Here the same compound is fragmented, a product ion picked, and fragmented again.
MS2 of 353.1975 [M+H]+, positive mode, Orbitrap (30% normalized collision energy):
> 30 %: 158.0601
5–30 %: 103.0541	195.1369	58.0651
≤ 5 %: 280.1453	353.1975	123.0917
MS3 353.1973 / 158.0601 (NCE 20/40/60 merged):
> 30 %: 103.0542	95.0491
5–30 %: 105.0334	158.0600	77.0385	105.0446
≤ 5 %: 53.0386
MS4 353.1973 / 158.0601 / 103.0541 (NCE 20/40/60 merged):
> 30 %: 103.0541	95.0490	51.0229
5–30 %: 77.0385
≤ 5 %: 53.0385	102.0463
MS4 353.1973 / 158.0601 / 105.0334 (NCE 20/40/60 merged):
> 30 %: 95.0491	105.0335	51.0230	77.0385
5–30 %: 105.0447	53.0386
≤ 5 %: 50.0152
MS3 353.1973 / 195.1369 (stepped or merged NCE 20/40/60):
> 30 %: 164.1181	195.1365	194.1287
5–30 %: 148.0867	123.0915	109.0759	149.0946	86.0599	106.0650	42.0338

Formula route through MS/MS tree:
C20H25N4O2+, minus C10H17N3O gives C10H8NO+, minus C2HNO gives C8H7+
C20H25N4O2+, minus C10H17N3O gives C10H8NO+, minus C3H3N gives C7H5O+
Proposed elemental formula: C20H24N4O2. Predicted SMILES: C1OCCN(C)C1c1c(C)nn(Cc2ncc(-c3ccccc3)o2)c1C.
